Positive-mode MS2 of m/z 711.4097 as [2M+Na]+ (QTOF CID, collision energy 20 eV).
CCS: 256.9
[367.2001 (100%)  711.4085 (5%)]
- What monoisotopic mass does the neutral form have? 344.2100
- Formula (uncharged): C20H28N2O3
